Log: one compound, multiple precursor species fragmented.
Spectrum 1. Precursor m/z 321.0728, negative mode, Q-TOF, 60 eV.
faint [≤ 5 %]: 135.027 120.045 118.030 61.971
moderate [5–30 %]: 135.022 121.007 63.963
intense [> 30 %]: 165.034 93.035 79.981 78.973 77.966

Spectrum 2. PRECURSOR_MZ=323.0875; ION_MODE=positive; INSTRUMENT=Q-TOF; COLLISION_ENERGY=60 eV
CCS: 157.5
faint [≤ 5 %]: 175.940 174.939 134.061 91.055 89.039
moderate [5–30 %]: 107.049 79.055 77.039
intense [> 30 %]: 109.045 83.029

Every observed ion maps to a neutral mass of 322.0801 from 321.0728 as [M-H]-; 322.0802 from 323.0875 as [M+H]+.
Q: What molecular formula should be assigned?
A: C12H16F2N2O4S
Q: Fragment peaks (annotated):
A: from the [M+H]+ precursor, 109.045 C7H6F+; 107.049 C7H7O+; 91.055 C7H7+; 77.039 C6H5+
Q: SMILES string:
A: O=S(=O)(NCc1ccccc1OC(F)F)N1CCOCC1
